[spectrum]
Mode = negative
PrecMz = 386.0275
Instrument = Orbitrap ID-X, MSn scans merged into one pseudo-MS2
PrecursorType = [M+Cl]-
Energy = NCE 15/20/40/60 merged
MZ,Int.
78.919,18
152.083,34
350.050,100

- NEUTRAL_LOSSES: ClH (hydrogen chloride) to 350.050
- Best-fit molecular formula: C15H18BrN3O2
- Structural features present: amide, alcohol, benzene ring, pyrazole, aryl bromide
- Annotation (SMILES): CCCc1cc(C(=O)NCC(O)c2cccc(Br)c2)n[nH]1
